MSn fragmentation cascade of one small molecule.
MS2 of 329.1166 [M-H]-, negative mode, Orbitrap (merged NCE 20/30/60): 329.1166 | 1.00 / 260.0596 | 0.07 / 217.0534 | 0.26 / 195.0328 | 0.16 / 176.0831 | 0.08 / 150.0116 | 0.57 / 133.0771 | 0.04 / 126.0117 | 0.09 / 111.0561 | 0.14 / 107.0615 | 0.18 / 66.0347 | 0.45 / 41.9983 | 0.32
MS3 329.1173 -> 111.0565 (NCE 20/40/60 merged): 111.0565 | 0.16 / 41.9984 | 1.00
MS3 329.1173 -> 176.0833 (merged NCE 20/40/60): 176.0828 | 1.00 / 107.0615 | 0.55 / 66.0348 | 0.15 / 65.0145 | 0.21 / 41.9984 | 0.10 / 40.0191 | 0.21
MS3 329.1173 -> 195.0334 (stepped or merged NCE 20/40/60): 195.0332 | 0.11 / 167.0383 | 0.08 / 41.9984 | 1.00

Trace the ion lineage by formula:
C17H18ClN4O- -(C12H11ClN2)-> C5H7N2O-
C17H18ClN4O- -(C8H8ClN)-> C9H10N3O-
C17H18ClN4O- -(C8H10N2)-> C9H8ClN2O-
Write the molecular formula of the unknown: C17H19ClN4O. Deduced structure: O=C(c1cc(C2CC2)[nH]n1)N1CCN(c2ccc(Cl)cc2)CC1. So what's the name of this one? 1-(4-CHLOROPHENYL)-4-(3-CYCLOPROPYL-1H-PYRAZOLE-5-CARBONYL)PIPERAZINE.
